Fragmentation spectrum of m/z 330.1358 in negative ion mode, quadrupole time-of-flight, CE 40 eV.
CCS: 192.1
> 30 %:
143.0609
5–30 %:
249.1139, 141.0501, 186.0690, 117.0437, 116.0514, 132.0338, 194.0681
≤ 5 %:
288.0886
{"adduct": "[M-H]-", "formula": "C19H17N5O", "smiles": "C#CCNC(=O)c1ccc(NCc2ccc(-n3cccn3)cc2)nc1"}
